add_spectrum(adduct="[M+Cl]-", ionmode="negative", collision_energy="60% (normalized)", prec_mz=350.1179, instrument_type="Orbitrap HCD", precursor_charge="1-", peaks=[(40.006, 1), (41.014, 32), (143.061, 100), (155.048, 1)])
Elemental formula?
C19H17N5
What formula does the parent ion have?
C19H17ClN5-
Q: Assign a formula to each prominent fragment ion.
143.061 C9H7N2-; 41.014 CHN2-
Detected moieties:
aniline nitrogen, nitrile, guanidine, benzene ring, pyridine
2D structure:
CC(N=C(NC#N)Nc1cccc2ncccc12)c1ccccc1
